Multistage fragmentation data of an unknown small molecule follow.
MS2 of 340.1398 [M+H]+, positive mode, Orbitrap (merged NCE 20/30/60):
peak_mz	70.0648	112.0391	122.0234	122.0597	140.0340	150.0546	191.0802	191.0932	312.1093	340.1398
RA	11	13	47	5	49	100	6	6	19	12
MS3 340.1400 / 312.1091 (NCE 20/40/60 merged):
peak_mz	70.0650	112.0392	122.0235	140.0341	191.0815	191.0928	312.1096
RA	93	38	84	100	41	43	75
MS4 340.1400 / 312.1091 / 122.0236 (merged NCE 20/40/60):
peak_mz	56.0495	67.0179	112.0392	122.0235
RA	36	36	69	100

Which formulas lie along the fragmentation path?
C17H18N5O3+, minus C2H4 gives C15H14N5O3+, minus C9H10N4O gives C6H4NO2+
Formula	C17H17N5O3
Smiles	CCOc1ncccc1C(=O)N1CCC(Oc2nccnc2C#N)C1
